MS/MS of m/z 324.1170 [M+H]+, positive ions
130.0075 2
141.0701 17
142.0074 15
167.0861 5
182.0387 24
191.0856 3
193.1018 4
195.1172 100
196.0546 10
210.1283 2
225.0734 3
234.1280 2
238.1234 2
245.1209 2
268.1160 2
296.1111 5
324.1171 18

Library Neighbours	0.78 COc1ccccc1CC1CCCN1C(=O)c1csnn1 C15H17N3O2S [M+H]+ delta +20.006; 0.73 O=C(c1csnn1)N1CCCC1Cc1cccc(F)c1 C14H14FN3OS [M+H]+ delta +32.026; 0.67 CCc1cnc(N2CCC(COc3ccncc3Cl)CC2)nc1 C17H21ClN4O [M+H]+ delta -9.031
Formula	C18H17N3OS
Precursor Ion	C18H18N3OS+
Rdbe	12
Groups	amide, benzene ring, pyrrolidine
Name	4-{2-[(naphthalen-1-yl)methyl]pyrrolidine-1-carbonyl}-1,2,3-thiadiazole
Smiles	O=C(c1csnn1)N1CCCC1Cc1cccc2ccccc12
Instrument	Bruker timsTOF Pro 2
Collision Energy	20 eV
Ccs	165.5
